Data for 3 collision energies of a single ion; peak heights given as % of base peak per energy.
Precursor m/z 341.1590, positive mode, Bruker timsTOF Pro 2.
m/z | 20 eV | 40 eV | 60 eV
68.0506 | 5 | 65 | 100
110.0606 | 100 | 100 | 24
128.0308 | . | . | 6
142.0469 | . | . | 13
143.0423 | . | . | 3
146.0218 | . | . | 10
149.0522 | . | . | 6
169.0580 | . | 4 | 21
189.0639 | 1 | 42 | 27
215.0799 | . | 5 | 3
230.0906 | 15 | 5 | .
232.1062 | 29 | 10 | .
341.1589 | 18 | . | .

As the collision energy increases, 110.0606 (C6H8NO+) gives way to 68.0506 (C4H6N+) as the dominant ion.
Adduct: [M+H]+
Assigned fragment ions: 232.1062 C10H13F3N3+, 230.0906 C10H11F3N3+, 189.0639 C8H8F3N2+, 110.0606 C6H8NO+, 68.0506 C4H6N+
Deduce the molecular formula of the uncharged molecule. C16H19F3N4O
Identify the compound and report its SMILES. Cc1noc(C)c1CN1CCN(c2cccc(C(F)(F)F)n2)CC1
